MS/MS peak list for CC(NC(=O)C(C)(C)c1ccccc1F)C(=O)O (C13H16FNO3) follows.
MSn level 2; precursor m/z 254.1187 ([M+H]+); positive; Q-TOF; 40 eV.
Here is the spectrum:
Tall (over 30%): [109.0457	137.0773]
Short (up to 5%): [83.0296	117.0703]
